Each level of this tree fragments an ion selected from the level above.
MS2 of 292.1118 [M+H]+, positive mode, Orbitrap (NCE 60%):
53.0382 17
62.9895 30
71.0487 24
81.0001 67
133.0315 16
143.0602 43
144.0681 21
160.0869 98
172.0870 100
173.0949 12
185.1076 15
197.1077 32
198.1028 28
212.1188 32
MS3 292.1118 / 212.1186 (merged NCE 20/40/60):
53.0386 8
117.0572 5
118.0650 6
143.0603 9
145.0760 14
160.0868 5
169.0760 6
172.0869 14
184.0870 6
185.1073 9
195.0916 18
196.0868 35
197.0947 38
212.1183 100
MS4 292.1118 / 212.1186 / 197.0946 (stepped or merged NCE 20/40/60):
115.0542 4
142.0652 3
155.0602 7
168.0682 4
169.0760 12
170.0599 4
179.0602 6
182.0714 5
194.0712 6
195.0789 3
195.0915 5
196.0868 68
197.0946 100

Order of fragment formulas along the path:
C14H18N3O2S+, minus CH4O2S gives C13H14N3+, minus CH3 gives C12H11N3+
Formula	C14H17N3O2S
Smiles	Cc1ccc2ncnc(NCC3(S(C)(=O)=O)CC3)c2c1
